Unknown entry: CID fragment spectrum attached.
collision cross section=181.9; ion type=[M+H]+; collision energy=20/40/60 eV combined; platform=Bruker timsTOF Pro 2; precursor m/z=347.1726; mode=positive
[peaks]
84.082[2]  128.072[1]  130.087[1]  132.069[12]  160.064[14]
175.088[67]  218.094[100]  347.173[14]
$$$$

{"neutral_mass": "346.1641", "precursor_ion": "C17H23N4O4+", "fragments": "218.094 C11H12N3O2+, 175.088 C10H11N2O+, 160.064 C9H8N2O+", "formula": "C17H22N4O4", "rdbe": "9", "groups": "carboxylic acid, methoxy, urea, benzene ring, piperidine, imidazole", "smiles": "COc1ccc2c(c1)nc(CNC(=O)N1CCCC(C(=O)O)C1)n2C"}
